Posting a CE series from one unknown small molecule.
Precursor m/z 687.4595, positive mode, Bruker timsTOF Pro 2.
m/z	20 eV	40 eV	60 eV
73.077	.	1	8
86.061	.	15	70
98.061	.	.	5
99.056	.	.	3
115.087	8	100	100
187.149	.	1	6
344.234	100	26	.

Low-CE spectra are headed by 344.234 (C20H30N3O2+); high-CE spectra are headed by 115.087 (C5H11N2O+).
1. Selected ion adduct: [2M+H]+
2. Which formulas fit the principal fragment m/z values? 344.234 C20H30N3O2+; 115.087 C5H11N2O+; 86.061 C4H8NO+
3. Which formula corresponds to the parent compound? C20H29N3O2
4. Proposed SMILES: O=C1CCN(C(=O)NCCc2ccc(C3CCCCC3)cc2)CCN1
